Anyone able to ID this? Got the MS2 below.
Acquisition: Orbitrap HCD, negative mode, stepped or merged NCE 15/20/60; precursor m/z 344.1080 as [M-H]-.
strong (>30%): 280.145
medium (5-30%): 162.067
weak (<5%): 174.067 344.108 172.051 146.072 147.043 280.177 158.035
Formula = C17H19N3O3S
Groups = amide, aniline nitrogen, sulfonamide, benzene ring
Smiles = CC(C(=O)Nc1ccc2c(c1)N(C)S(=O)(=O)N2C)c1ccccc1
